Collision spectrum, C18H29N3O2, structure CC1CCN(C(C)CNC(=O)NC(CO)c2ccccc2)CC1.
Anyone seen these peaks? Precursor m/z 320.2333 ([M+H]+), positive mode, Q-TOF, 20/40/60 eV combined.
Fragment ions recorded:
mass/charge    intensity %
-----------------------------
77.0390        5
79.0544        3
100.1124       5
101.0713       55
103.0546       22
113.0714       3
121.0651       8
140.1438       16
157.1705       10
183.1499       39
221.1291       43
320.2341       100
CCS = 179.7
